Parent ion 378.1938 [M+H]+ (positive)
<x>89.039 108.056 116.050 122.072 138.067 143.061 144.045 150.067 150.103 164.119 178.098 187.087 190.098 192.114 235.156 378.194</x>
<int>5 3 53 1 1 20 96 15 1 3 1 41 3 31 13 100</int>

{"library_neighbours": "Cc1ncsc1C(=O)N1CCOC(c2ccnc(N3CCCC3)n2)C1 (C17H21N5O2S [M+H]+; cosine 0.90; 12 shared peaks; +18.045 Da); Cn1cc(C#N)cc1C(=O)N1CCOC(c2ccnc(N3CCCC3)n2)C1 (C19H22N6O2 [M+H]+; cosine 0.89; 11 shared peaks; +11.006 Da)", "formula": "C21H23N5O2", "fragments": "187.087 C11H11N2O+, 144.045 C9H6NO+, 116.050 C8H6N+", "smiles": "O=C(c1cccc2cc[nH]c12)N1CCOC(c2ccnc(N3CCCC3)n2)C1", "instrument": "Bruker timsTOF Pro 2", "collision_energy": "20/40/60 eV combined"}
